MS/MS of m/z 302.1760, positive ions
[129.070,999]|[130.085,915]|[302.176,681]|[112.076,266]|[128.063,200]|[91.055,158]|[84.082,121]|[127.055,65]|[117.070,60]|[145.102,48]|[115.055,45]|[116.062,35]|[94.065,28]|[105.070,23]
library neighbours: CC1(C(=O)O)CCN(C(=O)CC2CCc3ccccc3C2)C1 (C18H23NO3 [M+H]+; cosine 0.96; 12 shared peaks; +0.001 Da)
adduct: [M+H]+
formula: C18H23NO3
precursor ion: C18H24NO3+
smiles: O=C(O)C1CCN(C(=O)CC2CCc3ccccc3C2)CC1
instrument: Bruker timsTOF Pro 2
collision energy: 20/40/60 eV combined
ccs: 171.9
